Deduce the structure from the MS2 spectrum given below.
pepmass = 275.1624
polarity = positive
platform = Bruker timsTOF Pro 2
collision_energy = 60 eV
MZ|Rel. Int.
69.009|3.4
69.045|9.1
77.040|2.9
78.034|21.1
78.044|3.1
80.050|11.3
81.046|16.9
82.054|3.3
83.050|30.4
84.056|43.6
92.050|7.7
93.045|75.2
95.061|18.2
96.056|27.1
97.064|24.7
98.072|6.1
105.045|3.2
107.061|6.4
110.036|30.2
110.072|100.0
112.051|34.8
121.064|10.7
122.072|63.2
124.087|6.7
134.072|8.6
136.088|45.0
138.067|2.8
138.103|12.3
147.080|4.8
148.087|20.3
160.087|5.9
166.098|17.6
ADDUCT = [M+H]+
NEUTRAL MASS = 274.1542
PRECURSOR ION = C13H19N6O+
FORMULA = C13H18N6O
GROUPS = aniline nitrogen, pyrimidine
SMILES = Cc1nccc(NCC2CCOC2c2nnc(C)[nH]2)n1
